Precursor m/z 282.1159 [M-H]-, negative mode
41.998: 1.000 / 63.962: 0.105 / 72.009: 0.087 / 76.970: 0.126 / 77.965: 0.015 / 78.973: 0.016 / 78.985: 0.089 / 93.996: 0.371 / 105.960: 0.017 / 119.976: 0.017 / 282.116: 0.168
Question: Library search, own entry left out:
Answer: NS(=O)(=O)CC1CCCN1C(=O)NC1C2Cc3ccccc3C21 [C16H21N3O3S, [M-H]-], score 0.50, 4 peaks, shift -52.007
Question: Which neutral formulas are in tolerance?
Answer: C8H22N5O2PS (0.0 ppm), C14H21NO3S (-3.7 ppm), C11H23Cl2N3O (+4.8 ppm); 11 CHNOPSFCl formulas within 5 ppm
Question: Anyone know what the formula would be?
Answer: C14H21NO3S
Question: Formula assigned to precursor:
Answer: C14H20NO3S-
Question: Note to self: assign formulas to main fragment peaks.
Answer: 93.996 CH4NO2S-, 78.985 CH3O2S-, 76.970 CHO2S-, 63.962 O2S-, 41.998 CNO-
Question: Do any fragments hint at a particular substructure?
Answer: 41.998 = cyanate
Question: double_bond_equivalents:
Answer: 5
Question: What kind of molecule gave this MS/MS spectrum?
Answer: Monoterpenoids
Question: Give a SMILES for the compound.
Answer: CC(C)Cc1ccc(C(C)C(=O)NS(C)(=O)=O)cc1
Question: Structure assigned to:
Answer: reparixin
Question: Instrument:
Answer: Orbitrap ID-X
Question: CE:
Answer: NCE 45%
